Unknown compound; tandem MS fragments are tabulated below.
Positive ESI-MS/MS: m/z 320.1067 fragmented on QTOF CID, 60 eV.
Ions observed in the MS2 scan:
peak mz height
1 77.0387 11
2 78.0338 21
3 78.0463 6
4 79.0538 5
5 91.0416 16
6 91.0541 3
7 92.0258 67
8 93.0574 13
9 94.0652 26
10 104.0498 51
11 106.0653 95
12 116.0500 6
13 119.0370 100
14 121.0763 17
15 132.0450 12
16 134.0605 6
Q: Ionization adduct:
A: [M+H]+
Q: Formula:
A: C15H17N3O3S
Q: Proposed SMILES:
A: CS(=O)(=O)Nc1ccccc1C(=O)NCCc1ccccn1
